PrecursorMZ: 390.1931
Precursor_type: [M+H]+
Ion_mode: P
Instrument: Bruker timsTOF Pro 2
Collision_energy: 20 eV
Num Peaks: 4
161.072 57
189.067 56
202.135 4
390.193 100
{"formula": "C22H23N5O2", "smiles": "Cn1c(=O)n(CC(=O)N2CCN(Cc3ccc(C#N)cc3)CC2)c2ccccc21", "name": "4-({4-[2-(3-methyl-2-oxo-2,3-dihydro-1H-1,3-benzodiazol-1-yl)acetyl]piperazin-1-yl}methyl)benzonitrile"}
